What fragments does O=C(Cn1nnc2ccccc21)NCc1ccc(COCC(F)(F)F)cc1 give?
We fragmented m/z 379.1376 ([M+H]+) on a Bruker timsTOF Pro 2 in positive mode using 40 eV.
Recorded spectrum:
ABUNDANT, over 30%: m/z 106.066 132.069 203.069
LESS ABUNDANT, 5 to 30%: m/z 91.055 118.067 119.069 120.054 131.062
Ion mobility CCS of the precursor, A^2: 173.0
